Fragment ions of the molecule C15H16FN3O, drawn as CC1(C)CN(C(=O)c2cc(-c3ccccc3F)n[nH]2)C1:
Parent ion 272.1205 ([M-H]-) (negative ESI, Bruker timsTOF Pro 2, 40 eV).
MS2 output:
MAJOR (30-100%) at m/z 216.058 [C11H7FN3O-].
MODERATE (5-30%) at m/z 161.051 [C9H6FN2-]	189.044	272.121 [C15H15FN3O-].
MINOR (0-5%) at m/z 189.047 [C10H6FN2O-]	189.057	215.098.
